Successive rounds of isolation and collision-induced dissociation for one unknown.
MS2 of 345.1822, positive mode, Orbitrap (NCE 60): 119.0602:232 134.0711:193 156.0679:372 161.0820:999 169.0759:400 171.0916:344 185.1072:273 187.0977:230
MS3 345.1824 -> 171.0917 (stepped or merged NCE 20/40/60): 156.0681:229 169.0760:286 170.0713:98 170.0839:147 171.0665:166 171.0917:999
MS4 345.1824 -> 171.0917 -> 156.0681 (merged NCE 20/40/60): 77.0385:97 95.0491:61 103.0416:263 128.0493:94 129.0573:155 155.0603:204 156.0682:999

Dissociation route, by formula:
C20H21N6+ -(C9H10N4)-> C11H11N2+ -(CH3)-> C10H8N2+
- Adduct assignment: [M+H]+
- Assigned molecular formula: C20H20N6
- Top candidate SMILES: c1(C2CC2)nc2ccccc2n1C1CN(c2cc(C)nc3ccnn23)C1
